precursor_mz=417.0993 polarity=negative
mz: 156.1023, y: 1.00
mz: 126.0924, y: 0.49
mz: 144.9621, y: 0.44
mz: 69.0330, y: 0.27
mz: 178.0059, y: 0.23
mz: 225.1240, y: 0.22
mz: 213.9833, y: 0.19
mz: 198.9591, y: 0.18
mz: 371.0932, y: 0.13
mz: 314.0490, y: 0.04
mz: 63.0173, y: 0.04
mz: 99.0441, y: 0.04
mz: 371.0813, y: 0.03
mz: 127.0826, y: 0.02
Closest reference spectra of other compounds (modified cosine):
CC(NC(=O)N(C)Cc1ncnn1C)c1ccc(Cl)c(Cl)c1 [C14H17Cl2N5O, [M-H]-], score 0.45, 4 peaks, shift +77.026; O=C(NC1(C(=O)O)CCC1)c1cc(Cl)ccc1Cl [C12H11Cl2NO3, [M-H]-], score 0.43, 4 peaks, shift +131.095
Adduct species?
[M+HCOO]-
Candidate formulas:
C17H22Cl2N2O3 (+0.9 ppm), C11H17ClN10OS (+4.0 ppm), C14H19F3O8 (-5.7 ppm), C13H23ClF5O2P (-9.0 ppm); 141 CHNOPSFCl formulas within 10 ppm
Which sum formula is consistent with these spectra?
C17H22Cl2N2O3
Fragment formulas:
178.0059 C9H5ClNO-, 156.1023 C8H14NO2-, 144.9621 C6H3Cl2-, 126.0924 C7H12NO-, 69.0330 C4H5O-
Loss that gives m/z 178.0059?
C9H18ClNO4
Identify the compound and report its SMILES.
CC(NC(=O)N1CCOC2(CCOCC2)C1)c1cc(Cl)ccc1Cl
Instrument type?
Bruker timsTOF Pro 2
CE:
40 eV
CCS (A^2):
204.5
